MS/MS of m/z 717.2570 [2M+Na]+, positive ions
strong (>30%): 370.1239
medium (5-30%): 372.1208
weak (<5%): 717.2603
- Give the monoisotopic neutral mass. 347.1337
- What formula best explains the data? C14H25N3O3S2
- Formula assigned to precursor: C28H50N6NaO6S4+
- Annotated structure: O=C(C1CCCN1S(=O)(=O)N1CCCCC1)N1CCSCC1
- Instrument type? Bruker timsTOF Pro 2
- CE: stepped 20/40/60 eV
- Collision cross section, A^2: 259.4
